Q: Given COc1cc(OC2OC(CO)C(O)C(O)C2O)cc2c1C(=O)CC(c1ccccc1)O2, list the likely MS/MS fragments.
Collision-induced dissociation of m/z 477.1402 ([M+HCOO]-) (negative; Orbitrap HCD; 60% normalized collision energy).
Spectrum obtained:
x:44.998; intensity:85 / x:65.003; intensity:4 / x:97.029; intensity:4 / x:149.996; intensity:3 / x:165.019; intensity:28 / x:183.030; intensity:3 / x:212.048; intensity:2 / x:226.064; intensity:5 / x:227.072; intensity:21 / x:253.051; intensity:3 / x:254.059; intensity:21 / x:269.083; intensity:100
